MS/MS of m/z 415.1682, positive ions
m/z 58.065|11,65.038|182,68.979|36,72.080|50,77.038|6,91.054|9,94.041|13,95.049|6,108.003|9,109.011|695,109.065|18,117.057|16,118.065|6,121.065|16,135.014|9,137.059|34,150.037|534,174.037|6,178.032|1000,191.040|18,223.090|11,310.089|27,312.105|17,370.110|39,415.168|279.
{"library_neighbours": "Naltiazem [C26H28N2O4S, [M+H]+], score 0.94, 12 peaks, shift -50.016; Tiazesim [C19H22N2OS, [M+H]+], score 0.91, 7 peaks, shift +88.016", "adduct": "[M+H]+", "candidate_formulas": "C22H26N2O4S (-1.0 ppm), C10H26F3N6O6P (+1.4 ppm), C30H22O2 (-2.6 ppm), C12H28Cl2N10S (+3.2 ppm), C17H29F3N2O2S2 (-3.2 ppm); 85 CHNOPSFCl formulas within 5 ppm", "formula": "C22H26N2O4S", "fragments": "370.110 C20H20NO4S+; 178.032 C9H8NOS+; 150.037 C8H8NS+; 109.011 C6H5S+; 72.080 C4H10N+; 68.979 C3HS+; 65.038 C5H5+", "name": "diltiazem", "smiles": "COc1ccc(C2Sc3ccccc3N(CCN(C)C)C(=O)C2OC(C)=O)cc1", "instrument": "Orbitrap ID-X, MSn scans merged into one pseudo-MS2", "collision_energy": "merged NCE 15/20/30/40/60"}
